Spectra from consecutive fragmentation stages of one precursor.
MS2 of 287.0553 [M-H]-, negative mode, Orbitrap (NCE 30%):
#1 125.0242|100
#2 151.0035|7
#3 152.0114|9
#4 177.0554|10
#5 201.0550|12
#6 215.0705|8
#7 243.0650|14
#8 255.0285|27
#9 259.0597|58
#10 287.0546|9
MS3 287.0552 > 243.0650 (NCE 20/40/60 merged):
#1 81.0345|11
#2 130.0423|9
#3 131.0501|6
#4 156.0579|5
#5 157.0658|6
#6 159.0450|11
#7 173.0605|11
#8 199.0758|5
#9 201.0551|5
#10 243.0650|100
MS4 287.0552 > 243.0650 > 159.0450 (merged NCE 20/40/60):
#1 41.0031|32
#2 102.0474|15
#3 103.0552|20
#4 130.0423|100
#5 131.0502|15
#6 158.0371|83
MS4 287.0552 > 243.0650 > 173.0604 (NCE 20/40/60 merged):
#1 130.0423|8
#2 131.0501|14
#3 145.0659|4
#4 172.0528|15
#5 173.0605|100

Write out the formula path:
C15H11O6- -(CO2)-> C14H11O4-
{"formula": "C15H12O6", "smiles": "O=C1c2c(O)cc(O)cc2OC1(O)Cc1ccc(O)cc1", "name": "Maesopsin", "main_family": "Rhamnaceae"}
